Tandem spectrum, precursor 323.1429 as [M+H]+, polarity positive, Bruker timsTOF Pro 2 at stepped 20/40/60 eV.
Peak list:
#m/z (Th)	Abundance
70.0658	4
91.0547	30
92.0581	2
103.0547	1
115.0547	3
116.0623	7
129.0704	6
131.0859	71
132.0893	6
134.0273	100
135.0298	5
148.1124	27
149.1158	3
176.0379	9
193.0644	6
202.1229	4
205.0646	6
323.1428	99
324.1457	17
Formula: C16H22N2O3S
Smiles: O=C(CCN1CCCS1(=O)=O)N1CCCC1c1ccccc1
Name: 2-[3-oxo-3-(2-phenylpyrrolidin-1-yl)propyl]-1lambda6,2-thiazolidine-1,1-dione
